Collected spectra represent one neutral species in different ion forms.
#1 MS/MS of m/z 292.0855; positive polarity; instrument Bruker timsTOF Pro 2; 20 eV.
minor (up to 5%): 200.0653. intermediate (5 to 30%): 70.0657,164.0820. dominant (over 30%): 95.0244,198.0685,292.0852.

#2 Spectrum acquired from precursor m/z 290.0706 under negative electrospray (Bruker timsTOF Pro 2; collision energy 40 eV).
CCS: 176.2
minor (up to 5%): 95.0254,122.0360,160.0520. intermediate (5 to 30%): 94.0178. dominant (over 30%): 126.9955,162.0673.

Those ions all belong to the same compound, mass 291.0782 from 292.0855 as [M+H]+; 291.0779 from 290.0706 as [M-H]-.
1. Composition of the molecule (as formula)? C14H14ClN3O2
2. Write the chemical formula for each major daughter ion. from the [M+H]+ precursor, 198.0685 C10H13ClNO+; 164.0820 C8H10N3O+; 95.0244 C4H3N2O+; 70.0657 C4H8N+
3. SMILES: O=C(c1cn[nH]c1)N1CCC(Oc2cccc(Cl)c2)C1
